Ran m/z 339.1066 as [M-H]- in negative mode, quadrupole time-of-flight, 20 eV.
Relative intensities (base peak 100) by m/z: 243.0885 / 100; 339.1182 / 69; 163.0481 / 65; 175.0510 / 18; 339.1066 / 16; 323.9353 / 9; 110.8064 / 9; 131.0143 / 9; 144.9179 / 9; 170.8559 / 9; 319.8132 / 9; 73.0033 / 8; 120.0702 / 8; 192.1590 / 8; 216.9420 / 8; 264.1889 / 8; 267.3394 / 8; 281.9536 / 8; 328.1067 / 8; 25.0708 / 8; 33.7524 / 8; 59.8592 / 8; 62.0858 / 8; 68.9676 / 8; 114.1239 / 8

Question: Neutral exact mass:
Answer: 340.1147
Question: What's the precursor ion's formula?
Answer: C15H14F3N4O2-
Question: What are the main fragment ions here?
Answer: 243.0885 C12H11N4O2-; 175.0510 C9H7N2O2-; 163.0481 C6H6F3N2-
Question: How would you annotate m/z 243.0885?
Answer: C12H11N4O2-
Question: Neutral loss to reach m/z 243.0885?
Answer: C3H3F3
Question: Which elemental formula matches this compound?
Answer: C15H15F3N4O2
Question: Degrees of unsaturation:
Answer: 9
Question: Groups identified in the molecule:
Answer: amide; benzene ring; pyrazole; trifluoromethyl
Question: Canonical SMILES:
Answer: Cc1ccc(C(N)=O)cc1NC(=O)c1cnn(CCC(F)(F)F)c1
